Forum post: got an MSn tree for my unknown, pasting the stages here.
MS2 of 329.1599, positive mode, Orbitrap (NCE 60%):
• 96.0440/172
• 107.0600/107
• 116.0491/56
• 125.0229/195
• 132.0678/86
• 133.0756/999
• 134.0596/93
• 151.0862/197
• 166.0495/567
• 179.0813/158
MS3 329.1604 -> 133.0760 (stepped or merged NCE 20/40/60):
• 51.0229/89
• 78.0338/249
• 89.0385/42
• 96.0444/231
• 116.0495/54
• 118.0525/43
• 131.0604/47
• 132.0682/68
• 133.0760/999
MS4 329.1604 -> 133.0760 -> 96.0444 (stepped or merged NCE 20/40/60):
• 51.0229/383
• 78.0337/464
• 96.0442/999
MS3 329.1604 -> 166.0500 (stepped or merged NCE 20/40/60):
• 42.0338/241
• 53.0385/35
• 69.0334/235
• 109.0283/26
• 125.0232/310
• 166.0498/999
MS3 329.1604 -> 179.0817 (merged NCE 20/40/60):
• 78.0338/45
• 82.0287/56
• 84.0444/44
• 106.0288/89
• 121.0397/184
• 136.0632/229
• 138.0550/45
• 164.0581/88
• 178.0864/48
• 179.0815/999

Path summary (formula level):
C17H21N4O3+ -(C9H12N2O3)-> C8H9N2+
C17H21N4O3+ -(C9H13N3)-> C8H8NO3+
C17H21N4O3+ -(C8H10N2O)-> C9H11N2O2+
1. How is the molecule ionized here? [M+H]+
2. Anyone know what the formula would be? C17H20N4O3
3. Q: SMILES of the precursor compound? COc1cc(=O)n(C)cc1C(=O)N(C)C1CN(c2ccccn2)C1
